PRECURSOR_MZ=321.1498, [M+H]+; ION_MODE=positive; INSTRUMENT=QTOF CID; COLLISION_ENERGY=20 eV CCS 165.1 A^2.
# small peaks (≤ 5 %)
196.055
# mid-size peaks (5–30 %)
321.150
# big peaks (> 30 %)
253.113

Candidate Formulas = C14H26ClN2O2P (+1.5 ppm), C14H20N6OS (+1.9 ppm), C18H24O3S (-6.5 ppm); 40 CHNOPSFCl formulas within 10 ppm
Formula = C14H20N6OS
Fragments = 253.113 C11H17N4OS+; 196.055 C8H10N3OS+
Smiles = O=C(NCCCn1ccnc1)N1CCN(c2nccs2)CC1
Name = N-[3-(1H-imidazol-1-yl)propyl]-4-(1,3-thiazol-2-yl)piperazine-1-carboxamide
